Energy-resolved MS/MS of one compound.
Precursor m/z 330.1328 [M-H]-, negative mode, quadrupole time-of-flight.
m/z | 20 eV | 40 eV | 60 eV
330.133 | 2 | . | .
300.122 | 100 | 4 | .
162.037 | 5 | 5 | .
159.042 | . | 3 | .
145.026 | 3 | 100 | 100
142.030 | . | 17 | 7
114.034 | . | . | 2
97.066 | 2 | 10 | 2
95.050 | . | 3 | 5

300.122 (C15H17F3NO2-) dominates at low energy and 145.026 (C7H4F3-) at high energy.
1. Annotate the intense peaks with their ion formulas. 300.122 C15H17F3NO2-, 145.026 C7H4F3-, 142.030 C9H4NO-, 97.066 C6H9O-
2. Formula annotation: C16H20F3NO3
3. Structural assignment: O=C(NC(CO)c1ccccc1C(F)(F)F)C1(O)CCCCC1
